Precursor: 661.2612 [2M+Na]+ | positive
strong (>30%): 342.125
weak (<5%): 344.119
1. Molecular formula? C16H21N3O2S
2. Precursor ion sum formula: C32H42N6NaO4S2+
3. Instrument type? Bruker timsTOF Pro 2
4. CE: 60 eV
5. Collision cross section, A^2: 254.3
